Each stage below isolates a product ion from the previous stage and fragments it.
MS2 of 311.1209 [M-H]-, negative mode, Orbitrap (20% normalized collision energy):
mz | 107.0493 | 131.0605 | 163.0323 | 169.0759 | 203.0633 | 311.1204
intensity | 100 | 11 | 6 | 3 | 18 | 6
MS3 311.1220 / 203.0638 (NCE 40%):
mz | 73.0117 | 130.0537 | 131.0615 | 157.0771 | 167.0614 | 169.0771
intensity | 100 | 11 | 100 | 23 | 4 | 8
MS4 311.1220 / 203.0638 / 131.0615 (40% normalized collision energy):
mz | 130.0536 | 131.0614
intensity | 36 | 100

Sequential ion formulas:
C18H19N2OS-, minus C7H8O gives C11H11N2S-, minus C3H4S gives C8H7N2-
1. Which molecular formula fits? C18H20N2OS
2. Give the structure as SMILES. Cc1cccc(OCCCSCc2nc3ccccc3[nH]2)c1
